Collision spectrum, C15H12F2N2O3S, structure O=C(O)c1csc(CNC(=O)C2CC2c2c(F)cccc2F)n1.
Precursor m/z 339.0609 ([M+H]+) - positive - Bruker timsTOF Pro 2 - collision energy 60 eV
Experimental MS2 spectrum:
          MZ     Relative
    127.0362          100
    133.0457           47
    153.0519           11
    151.0365           11
    107.0301            3
    101.0208            3
    111.9858            2
